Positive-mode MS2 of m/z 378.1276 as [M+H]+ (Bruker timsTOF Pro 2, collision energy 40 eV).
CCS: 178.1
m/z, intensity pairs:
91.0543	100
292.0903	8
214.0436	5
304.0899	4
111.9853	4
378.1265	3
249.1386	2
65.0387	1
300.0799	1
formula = C21H19N3O2S
name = 1-benzyl-3-methyl-5-(1,3-thiazole-4-carbonyl)-2,3,4,5-tetrahydro-1H-1,5-benzodiazepin-2-one
smiles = c1ccc2c(c1)N(C(=O)c1cscn1)CC(C)C(=O)N2Cc1ccccc1
